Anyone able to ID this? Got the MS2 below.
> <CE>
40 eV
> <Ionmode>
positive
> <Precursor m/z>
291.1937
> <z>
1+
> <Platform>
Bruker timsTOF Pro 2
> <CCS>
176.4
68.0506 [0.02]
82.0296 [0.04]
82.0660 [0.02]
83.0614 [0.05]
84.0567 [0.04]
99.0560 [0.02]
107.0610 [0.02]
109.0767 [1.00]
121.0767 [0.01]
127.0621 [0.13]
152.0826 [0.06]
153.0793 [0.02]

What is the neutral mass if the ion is [M+H]+? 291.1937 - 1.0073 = 290.1864 Da.
12 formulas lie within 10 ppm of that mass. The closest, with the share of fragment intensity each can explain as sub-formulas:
C11H23FN6O2 -0.8 ppm, 86%
C12H27N4O2P -2.5 ppm, 86%
C14H22N6O +3.2 ppm, 91%
C11H26N6OS -8.5 ppm, 84%
Formula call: C14H22N6O | +3.2 ppm | RDBE 7
Consistent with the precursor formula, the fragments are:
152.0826 C7H10N3O+, loss of C7H13N3
127.0621 C4H7N4O+, loss of C10H16N2
109.0767 C6H9N2+, loss of C8H14N4O
84.0567 C3H6N3+, loss of C11H17N3O
83.0614 C4H7N2+, loss of C10H16N4O
The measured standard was N-[1-(1-tert-butyl-3-methyl-1H-pyrazol-4-yl)ethyl]-1-methyl-1H-1,2,3-triazole-5-carboxamide (C14H22N6O), SMILES Cc1nn(C(C)(C)C)cc1C(C)NC(=O)c1cnnn1C.
